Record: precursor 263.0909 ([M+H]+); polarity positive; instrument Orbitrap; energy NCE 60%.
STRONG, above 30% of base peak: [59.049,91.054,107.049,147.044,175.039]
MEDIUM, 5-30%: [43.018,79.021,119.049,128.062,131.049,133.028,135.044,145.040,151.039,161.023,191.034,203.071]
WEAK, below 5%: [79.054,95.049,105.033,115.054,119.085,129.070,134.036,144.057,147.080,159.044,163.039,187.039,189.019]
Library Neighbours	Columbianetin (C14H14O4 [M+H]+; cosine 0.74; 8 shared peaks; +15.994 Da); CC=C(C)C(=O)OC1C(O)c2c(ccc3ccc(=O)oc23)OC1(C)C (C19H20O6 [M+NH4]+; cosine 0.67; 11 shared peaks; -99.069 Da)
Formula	C14H14O5
Fragments	203.071 C12H11O3+, 175.039 C10H7O3+, 147.044 C9H7O2+, 135.044 C8H7O2+, 131.049 C9H7O+, 91.054 C7H7+, 59.049 C3H7O+, 43.018 C2H3O+
Class	Phenylpropanoids and polyketides > Coumarins and derivatives > Pyranocoumarins
Np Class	Shikimates and Phenylpropanoids > Coumarins
Name	Khellactone
Smiles	CC1(C)Oc2ccc3ccc(=O)oc3c2C(O)C1O
Reported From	Peucedanum japonicum, Ammi visnaga and 4 more
